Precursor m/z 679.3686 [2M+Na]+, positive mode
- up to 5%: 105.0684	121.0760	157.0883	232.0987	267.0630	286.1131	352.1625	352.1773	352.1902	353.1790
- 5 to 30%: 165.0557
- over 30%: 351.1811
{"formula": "C18H24N4O2", "smiles": "c1nc(N2CCN(C(=O)COC3CCCCC3)CC2)ccc1C#N", "instrument": "Bruker timsTOF Pro 2", "collision_energy": "60 eV", "ccs": "269.5"}
